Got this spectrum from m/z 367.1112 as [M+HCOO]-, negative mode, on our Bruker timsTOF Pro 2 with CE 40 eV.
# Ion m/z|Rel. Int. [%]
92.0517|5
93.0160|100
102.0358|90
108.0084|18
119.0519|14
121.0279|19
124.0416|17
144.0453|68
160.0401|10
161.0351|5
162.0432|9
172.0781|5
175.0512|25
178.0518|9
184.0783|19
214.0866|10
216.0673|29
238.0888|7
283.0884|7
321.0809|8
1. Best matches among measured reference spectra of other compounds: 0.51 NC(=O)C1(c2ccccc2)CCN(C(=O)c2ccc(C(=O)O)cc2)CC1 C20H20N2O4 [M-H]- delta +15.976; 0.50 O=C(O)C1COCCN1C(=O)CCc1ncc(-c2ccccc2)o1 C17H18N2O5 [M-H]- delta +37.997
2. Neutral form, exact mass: 322.1129
3. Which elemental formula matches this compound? C16H16F2N2O3
4. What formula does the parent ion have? C17H17F2N2O5-
5. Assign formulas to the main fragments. 175.0512 C9H7N2O2-, 144.0453 C9H6NO-, 108.0084 C5H2NO2-, 102.0358 C4H5FNO-, 93.0160 C3H3F2O-
6. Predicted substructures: amide; alcohol; benzene ring
7. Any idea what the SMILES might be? O=C(CCc1ncc(-c2ccccc2)o1)N1CC(O)(C(F)F)C1
8. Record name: 1-[3-(difluoromethyl)-3-hydroxyazetidin-1-yl]-3-(5-phenyl-1,3-oxazol-2-yl)propan-1-one
